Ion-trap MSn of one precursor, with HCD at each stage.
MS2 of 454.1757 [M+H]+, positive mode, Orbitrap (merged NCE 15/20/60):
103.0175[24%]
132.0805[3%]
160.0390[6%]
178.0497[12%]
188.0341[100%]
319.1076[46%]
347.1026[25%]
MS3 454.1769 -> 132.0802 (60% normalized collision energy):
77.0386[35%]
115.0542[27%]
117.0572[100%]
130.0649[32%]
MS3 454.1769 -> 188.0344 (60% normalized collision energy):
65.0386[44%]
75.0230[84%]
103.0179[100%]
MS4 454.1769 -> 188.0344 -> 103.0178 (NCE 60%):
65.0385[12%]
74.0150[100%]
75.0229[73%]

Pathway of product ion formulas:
C27H24N3O4+ -(C18H14N2O4)-> C9H10N+
C27H24N3O4+ -(C17H18N2O)-> C10H6NO3+ -(C3H3NO2)-> C7H3O+
Suggest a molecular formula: C27H23N3O4
Give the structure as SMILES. Cc1ccccc1NC(=O)C1CCc2ccccc2N1C(=O)c1ccc2c(c1)C(=O)N(C)C2=O
